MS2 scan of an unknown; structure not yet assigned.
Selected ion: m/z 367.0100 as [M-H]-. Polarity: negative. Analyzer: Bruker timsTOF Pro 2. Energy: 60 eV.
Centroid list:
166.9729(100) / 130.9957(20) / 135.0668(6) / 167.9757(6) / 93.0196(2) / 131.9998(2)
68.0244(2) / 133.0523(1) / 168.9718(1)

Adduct [M-H]- -> M = 367.0100 + 1.0073 = 368.0173 Da
Even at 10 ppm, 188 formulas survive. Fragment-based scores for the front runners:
C9H10F2N6O4S2 -0.1 ppm, 100%
C10H10ClFN4O8 +0.4 ppm, 100%
C14H13ClN4O2S2 +1.2 ppm, 100%
C10H14FN4O4PS2 -1.5 ppm, 100%
C13H13N4O3PS2 +1.7 ppm, 100%
Fragments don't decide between C14H13ClN4O2S2 and C9H10F2N6O4S2 here. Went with C14H13ClN4O2S2 (+1.2 ppm, RDBE 10).
Candidate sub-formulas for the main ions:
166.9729 C8H4ClS-, loss of C6H8N4O2S
135.0668 C6H7N4-, loss of C8H5ClO2S2
Assign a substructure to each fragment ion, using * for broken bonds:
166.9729 *c1csc2ccc(Cl)cc12
135.0668 *NC1CCCn2ncnc21
The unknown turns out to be 5-chloro-N-{5H,6H,7H,8H-[1,2,4]triazolo[1,5-a]pyridin-8-yl}-1-benzothiophene-3-sulfonamide; its formula is C14H13ClN4O2S2 and its SMILES is O=S(=O)(NC1CCCn2ncnc21)c1csc2ccc(Cl)cc12.
